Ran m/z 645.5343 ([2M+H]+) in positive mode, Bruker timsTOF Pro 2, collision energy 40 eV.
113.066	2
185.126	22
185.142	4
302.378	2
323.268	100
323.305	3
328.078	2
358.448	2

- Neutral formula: C19H34N2O2
- Interpreted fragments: 323.268 C19H35N2O2+
- Which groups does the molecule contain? lactam, secondary amine
- 2D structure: CC(CCC1CCCCC1)NC1CCC(=O)NC1C1CCCO1
- Which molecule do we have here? 5-[(4-cyclohexylbutan-2-yl)amino]-6-(oxolan-2-yl)piperidin-2-one
